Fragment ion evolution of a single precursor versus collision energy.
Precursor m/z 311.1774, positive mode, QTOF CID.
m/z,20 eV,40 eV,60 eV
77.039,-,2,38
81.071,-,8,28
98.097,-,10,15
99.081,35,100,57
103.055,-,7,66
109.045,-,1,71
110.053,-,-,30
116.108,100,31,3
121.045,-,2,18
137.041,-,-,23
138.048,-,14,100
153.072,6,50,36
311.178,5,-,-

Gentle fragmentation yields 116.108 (C6H14NO+) as the main ion, while stronger fragmentation makes 138.048 (C8H7FO+) the main ion.
- Adduct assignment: [M+H]+
- Fragment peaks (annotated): 153.072 C9H10FO+, 138.048 C8H7FO+, 137.041 C8H6FO+, 121.045 C8H6F+, 116.108 C6H14NO+, 110.053 C7H7F+, 109.045 C7H6F+, 103.055 C8H7+
- Provide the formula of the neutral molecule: C16H23FN2O3
- Output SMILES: C1CCC(C(C)NC(=O)NC(C)c2ccc(F)c(OC)c2)O1
